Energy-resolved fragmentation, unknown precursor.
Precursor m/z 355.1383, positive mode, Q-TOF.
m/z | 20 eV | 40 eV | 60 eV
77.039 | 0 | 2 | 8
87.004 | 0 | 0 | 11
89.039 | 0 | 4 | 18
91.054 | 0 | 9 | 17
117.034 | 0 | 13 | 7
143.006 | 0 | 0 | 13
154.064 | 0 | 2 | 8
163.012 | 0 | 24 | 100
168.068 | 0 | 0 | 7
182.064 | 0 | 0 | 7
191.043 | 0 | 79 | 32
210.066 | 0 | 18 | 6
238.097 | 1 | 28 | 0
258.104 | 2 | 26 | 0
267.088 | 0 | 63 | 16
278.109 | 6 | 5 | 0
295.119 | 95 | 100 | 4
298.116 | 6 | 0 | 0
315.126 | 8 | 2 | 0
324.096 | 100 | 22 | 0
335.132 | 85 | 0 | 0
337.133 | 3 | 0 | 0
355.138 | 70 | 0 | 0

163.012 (C5H2F3N2O+) becomes the base peak at high energy, while 324.096 (C15H13F3N3O2+) holds that role at low energy.
Adduct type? [M+H]+. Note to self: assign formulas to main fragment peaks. 335.132 C16H17F2N4O2+, 324.096 C15H13F3N3O2+, 295.119 C16H15N4O2+, 267.088 C14H11N4O2+, 258.104 C14H13FN3O+, 238.097 C14H12N3O+, 191.043 C7H6F3N2O+, 163.012 C5H2F3N2O+. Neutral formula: C16H17F3N4O2. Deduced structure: CCn1cc(C(=O)Nc2cc(C(=O)NC)ccc2C)c(C(F)(F)F)n1.
